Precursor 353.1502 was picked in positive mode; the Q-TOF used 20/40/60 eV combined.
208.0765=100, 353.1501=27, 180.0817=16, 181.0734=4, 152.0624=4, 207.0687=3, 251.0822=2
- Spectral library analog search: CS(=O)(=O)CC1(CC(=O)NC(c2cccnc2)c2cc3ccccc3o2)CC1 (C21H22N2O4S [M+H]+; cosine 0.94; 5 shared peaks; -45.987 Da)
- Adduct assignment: [M+H]+
- Anyone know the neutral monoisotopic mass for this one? 352.1423
- Possible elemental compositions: C20H20N2O4 (+1.8 ppm), C13H25N2O7P (+8.5 ppm), C8H17F5N8O2 (+9.8 ppm); 76 CHNOPSFCl formulas within 10 ppm
- Assigned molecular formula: C20H20N2O4
- Major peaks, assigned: 208.0765 C14H10NO+, 207.0687 C14H9NO+, 180.0817 C13H10N+
- How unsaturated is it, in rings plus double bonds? 12
- Structure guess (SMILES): O=C(CC1OCCCO1)NC(c1cccnc1)c1cc2ccccc2o1
- Name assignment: N-[(1-benzofuran-2-yl)(pyridin-3-yl)methyl]-2-(1,3-dioxan-2-yl)acetamide
